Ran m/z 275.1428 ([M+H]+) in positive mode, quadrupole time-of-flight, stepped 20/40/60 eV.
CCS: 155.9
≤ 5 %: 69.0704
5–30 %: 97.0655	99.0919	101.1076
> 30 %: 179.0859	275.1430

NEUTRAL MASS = 274.1351
PRECURSOR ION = C12H23N2O3S+
FORMULA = C12H22N2O3S
RDBE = 3
GROUPS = amide, sulfonamide
SMILES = S(C)(=O)(=O)N1CCCN(C(=O)C2CCCC2)CC1
NAME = 1-cyclopentanecarbonyl-4-methanesulfonyl-1,4-diazepane
